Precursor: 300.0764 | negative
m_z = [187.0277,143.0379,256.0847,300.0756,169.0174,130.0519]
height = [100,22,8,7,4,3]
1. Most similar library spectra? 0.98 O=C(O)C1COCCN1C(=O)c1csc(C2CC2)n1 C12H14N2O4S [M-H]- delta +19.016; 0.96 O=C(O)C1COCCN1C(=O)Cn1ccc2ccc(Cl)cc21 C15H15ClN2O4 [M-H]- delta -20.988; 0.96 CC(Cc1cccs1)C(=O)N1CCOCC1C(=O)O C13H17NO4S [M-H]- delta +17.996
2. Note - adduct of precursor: [M-H]-
3. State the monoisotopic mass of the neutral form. 301.0829
4. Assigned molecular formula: C12H16ClN3O4
5. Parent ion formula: C12H15ClN3O4-
6. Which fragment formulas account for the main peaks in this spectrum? 256.0847 C11H15ClN3O2-; 169.0174 C7H6ClN2O-; 143.0379 C6H8ClN2-; 130.0519 C5H8NO3-
7. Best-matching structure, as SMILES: Cc1nn(CC(=O)N2CCOCC2C(=O)O)c(C)c1Cl
8. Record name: 4-[2-(4-chloro-3,5-dimethyl-1H-pyrazol-1-yl)acetyl]morpholine-3-carboxylic acid
9. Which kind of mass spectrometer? Bruker timsTOF Pro 2
10. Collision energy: 20 eV
11. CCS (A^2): 170.1
